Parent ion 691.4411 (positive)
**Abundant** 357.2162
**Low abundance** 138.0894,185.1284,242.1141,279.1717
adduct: [2M+Na]+
formula: C19H30N2O3
smiles: CC(C)(C)c1ccccc1OCCNC(=O)N1CC(C(C)(C)O)C1
instrument: Bruker timsTOF Pro 2
collision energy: 60 eV
ccs: 260.5
